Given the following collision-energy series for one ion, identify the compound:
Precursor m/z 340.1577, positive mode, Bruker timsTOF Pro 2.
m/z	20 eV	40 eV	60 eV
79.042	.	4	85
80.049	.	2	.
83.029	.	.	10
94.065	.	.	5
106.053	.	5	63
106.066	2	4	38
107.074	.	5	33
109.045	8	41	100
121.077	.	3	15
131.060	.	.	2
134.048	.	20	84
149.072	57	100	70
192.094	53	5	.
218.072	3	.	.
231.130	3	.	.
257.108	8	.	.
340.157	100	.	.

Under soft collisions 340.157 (C18H19FN5O+) leads; under hard collisions 109.045 (C7H6F+) leads.
adduct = [M+H]+
fragments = 192.094 C10H11FN3+, 149.072 C8H9N2O+, 109.045 C7H6F+, 106.066 C7H8N+
formula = C18H18FN5O
smiles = CC(NC(=O)Nc1ccnn1Cc1ccccc1F)c1ccncc1
